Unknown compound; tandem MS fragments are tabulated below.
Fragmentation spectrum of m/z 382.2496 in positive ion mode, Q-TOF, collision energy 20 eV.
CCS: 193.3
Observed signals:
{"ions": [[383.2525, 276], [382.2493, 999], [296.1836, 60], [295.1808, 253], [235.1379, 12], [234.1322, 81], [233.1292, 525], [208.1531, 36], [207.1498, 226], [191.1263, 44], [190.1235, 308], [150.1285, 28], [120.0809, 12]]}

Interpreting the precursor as [M+H]+ gives M = 382.2496 - 1.0073, i.e. 381.2423 Da.
There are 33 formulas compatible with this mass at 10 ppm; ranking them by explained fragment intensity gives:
C23H31N3O2 +1.8 ppm, 73%
C21H36NO3P -2.5 ppm, 73%
C16H28FN9O +5.9 ppm, 73%
C20H35N3O2S -7.0 ppm, 67%
Tied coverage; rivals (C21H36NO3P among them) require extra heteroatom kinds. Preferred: C23H31N3O2, +1.8 ppm, RDBE 10.
Product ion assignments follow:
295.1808 C19H23N2O+, loss of morpholine (C4H9NO)
233.1292 C13H17N2O2+, loss of C10H15N
207.1498 C12H19N2O+, loss of C11H13NO
190.1235 C12H16NO+, loss of C11H16N2O
Fragment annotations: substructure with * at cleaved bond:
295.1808 *CC(NC(=O)NC(C)CCc1ccccc1)c1ccccc1
233.1292 *C(=O)NC(CN1CCOCC1)c1ccccc1
207.1498 *NC(CN1CCOCC1)c1ccccc1
190.1235 *C(CN1CCOCC1)c1ccccc1
Here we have 1-[2-(morpholin-4-yl)-1-phenylethyl]-3-(4-phenylbutan-2-yl)urea, C23H31N3O2, whose SMILES is CC(CCc1ccccc1)NC(=O)NC(CN1CCOCC1)c1ccccc1.
